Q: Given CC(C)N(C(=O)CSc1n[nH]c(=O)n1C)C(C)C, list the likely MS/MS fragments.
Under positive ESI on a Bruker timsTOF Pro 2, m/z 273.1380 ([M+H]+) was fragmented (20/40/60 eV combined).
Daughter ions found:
strong (>30%): 172.0182 [C5H6N3O2S+]
medium (5-30%): 74.0066 102.1281 [C6H16N+] 144.0231 [C4H6N3OS+] 231.0918 [C8H15N4O2S+] 273.1385 [C11H21N4O2S+]
weak (<5%): 71.0244 100.1125 [C6H14N+] 171.0337 [C5H7N4OS+]
